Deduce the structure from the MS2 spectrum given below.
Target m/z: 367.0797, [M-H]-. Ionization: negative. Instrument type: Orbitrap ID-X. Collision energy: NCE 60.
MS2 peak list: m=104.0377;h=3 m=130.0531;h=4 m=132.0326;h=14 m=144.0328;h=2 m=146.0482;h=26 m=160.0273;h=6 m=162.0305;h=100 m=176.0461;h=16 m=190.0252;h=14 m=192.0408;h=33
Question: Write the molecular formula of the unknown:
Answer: C16H12N6O5
Question: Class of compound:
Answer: Organoheterocyclic compounds / Benzimidazoles
Question: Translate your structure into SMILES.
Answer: O=[N+]([O-])c1ccc2nc(COCc3nc4ccc([N+](=O)[O-])cc4[nH]3)[nH]c2c1
